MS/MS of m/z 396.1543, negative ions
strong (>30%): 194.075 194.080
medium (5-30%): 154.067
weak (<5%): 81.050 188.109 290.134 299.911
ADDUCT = [M+HCOO]-
CANDIDATE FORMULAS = C18H20F3N3O (+0.7 ppm), C16H25F3NO2P (-4.0 ppm), C8H21F4N9S (-4.5 ppm), C14H26ClF4NO2 (-7.8 ppm); 52 CHNOPSFCl formulas within 10 ppm
FORMULA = C18H20F3N3O
SMILES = O=C(NCc1ccc(-c2c[nH]cn2)cc1)C1CCC(C(F)(F)F)CC1
INSTRUMENT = Bruker timsTOF Pro 2
COLLISION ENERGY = 60 eV
CCS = 283.3
